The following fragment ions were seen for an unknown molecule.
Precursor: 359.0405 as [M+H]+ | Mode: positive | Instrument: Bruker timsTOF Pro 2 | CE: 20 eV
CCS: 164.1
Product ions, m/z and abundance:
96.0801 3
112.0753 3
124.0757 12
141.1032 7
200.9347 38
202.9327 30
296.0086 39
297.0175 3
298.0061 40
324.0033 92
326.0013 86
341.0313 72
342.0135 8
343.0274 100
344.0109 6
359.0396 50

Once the [M+H]+ adduct is accounted for, M = 359.0405 - 1.0073 = 358.0332 Da.
Allowing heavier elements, C14H16BrFN2O3 fits at +1.1 ppm (RDBE 7).
Major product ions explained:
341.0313 C14H15BrFN2O2+, loss of water (H2O)
324.0033 C14H12BrFNO2+, loss of H5NO
296.0086 C13H12BrFNO+, loss of CH5NO2
200.9347 C7H3BrFO+, loss of C7H14N2O2
124.0757 C7H10NO+, loss of C7H7BrFNO2
Bond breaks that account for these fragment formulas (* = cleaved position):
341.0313 *C1(CC(N)=O)CCCN(C(=O)c2cccc(F)c2Br)C1
324.0033 *C(=O)CC1(*)CCCN(C(=O)c2cccc(F)c2Br)C1
296.0086 *CC1(*)CCCN(C(=O)c2cccc(F)c2Br)C1
200.9347 *C(=O)c1cccc(F)c1Br
Conclusion: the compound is NC(=O)CC1(O)CCCN(C(=O)c2cccc(F)c2Br)C1, formula C14H16BrFN2O3.
Note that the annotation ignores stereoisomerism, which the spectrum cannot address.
